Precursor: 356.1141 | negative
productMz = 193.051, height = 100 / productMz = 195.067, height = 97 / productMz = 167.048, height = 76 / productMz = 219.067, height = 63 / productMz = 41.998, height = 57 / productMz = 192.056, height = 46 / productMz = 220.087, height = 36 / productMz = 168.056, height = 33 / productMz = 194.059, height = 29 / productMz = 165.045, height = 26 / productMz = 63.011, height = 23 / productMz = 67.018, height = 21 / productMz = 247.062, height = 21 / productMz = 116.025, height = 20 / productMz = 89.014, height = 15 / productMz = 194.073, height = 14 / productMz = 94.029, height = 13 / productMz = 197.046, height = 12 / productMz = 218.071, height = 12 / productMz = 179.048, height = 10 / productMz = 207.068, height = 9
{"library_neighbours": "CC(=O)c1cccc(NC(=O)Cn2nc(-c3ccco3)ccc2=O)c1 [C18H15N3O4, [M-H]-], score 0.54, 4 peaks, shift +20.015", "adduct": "[M-H]-", "neutral_mass": "357.1226", "formula": "C20H15N5O2", "fragments": "219.067 C13H7N4-; 195.067 C11H7N4-; 193.051 C11H5N4-; 167.048 C10H5N3-; 41.998 CNO-", "smiles": "C#CCNC(=O)c1cc(-c2cccnc2)nc2c1cnn2Cc1ccco1", "instrument": "Orbitrap ID-X", "collision_energy": "60% (normalized)"}
